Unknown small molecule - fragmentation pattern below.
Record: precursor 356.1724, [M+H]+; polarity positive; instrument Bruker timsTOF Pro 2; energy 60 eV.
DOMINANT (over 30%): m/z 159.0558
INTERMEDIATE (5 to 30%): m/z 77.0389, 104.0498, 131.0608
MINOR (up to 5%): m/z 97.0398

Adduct [M+H]+ -> M = 356.1724 - 1.0073 = 355.1651 Da
formula_candidates=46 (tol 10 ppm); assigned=C18H21N5O3; error=+1.9 ppm; rdbe=11
Reading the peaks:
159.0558 C9H7N2O+, loss of C9H15N3O2
131.0608 C8H7N2+, loss of C10H15N3O3
Bond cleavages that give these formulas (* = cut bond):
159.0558 *C(=O)c1cnn2ccc(C)cc12
131.0608 *c1cnn2ccc(C)cc12
We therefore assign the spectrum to CCn1cc(OC2CN(C(=O)c3cnn4ccc(C)cc34)CC2O)cn1, a compound of formula C18H21N5O3.
